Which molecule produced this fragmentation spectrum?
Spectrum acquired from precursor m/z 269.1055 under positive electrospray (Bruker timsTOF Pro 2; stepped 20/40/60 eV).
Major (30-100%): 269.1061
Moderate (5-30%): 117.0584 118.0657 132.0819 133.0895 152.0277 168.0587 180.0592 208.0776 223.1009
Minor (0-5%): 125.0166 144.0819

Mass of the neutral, [M+H]+ basis: 269.1055 - 1.0073 = 268.0982 Da
formula_candidates=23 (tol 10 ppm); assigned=C13H17ClN2O2; error=+1.4 ppm; rdbe=6
Major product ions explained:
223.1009 C12H16ClN2+, loss of formic acid (or H2O + CO) (CH2O2)
208.0776 C11H13ClN2+, loss of C2H5O2
180.0592 C10H11ClN+, loss of C3H7NO2
168.0587 C9H11ClN+, loss of C4H7NO2
132.0819 C9H10N+, loss of C4H8ClNO2
118.0657 C8H8N+, loss of C5H10ClNO2
117.0584 C8H7N+, loss of C5H11ClNO2
Verdict: Cc1ccc(Cl)cc1N1CCN(CC(=O)O)CC1 (formula C13H17ClN2O2).
